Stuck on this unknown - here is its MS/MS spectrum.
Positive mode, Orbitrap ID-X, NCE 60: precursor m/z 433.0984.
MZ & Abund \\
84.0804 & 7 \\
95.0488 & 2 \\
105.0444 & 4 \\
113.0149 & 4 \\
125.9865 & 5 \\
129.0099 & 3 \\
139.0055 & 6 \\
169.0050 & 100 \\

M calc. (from [M+H]+): 433.0984 - 1.0073 = 432.0911 Da
The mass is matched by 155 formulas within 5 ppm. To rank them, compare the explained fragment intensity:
C21H21ClN2O4S +0.2 ppm, 100%
C13H17ClN8O7 +0.6 ppm, 100%
C19H14F6N2O3 +0.6 ppm, 100%
Both C21H21ClN2O4S and C13H17ClN8O7 annotate the same product ions, yet the formula is C21H21ClN2O4S (+0.2 ppm, RDBE 12).
Explaining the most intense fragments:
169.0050 C8H6ClO2+, loss of C13H16N2O2S
129.0099 C6H6ClO+, loss of C15H16N2O3S
113.0149 C6H6Cl+, loss of C15H16N2O4S
84.0804 C5H10N+, loss of C16H12ClNO4S
Annotated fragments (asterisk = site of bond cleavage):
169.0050 *C(=O)c1cc(Cl)ccc1OC
129.0099 *Oc1ccc(Cl)cc1*
113.0149 *c1ccc(Cl)cc1*
The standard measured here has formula C21H21ClN2O4S and structure COc1ccc(Cl)cc1C(=O)N(CC1CCCO1)c1nc2c(OC)cccc2s1.
